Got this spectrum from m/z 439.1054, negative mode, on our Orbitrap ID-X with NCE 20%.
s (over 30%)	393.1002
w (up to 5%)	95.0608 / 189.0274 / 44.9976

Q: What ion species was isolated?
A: [M+HCOO]-
Q: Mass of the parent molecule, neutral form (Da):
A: 394.1075
Q: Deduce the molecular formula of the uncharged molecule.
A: C18H17F3N4OS
Q: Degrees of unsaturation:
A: 11
Q: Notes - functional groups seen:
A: amide, pyridine, thiophene, pyrazole, trifluoromethyl
Q: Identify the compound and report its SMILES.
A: Cc1cc(C)n(C(CNC(=O)c2ccc(C(F)(F)F)nc2)c2ccsc2)n1
